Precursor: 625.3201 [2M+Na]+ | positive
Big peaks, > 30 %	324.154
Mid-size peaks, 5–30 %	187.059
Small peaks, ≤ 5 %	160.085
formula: C14H19N7O
rdbe: 9
groups: urea; pyrazole
smiles: O=C(Nc1ccnn1C1CCC1)NC1CCCn2ncnc21
name: 1-(1-cyclobutyl-1H-pyrazol-5-yl)-3-{5H,6H,7H,8H-[1,2,4]triazolo[1,5-a]pyridin-8-yl}urea
instrument: Bruker timsTOF Pro 2
collision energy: stepped 20/40/60 eV
ccs: 250.5
